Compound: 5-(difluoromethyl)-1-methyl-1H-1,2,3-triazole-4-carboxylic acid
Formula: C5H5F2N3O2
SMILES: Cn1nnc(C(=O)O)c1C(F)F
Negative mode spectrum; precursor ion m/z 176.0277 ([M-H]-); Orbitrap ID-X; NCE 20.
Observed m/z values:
s, over 30%: m/z 132.037 [C4H4F2N3-]
m, 5 to 30%: m/z 57.014 / 64.019 / 69.001 / 89.008 / 75.005 / 40.019 / 112.031 [C4H3FN3-]
w, up to 5%: m/z 176.027 [C5H4F2N3O2-] / 50.003 / 92.031
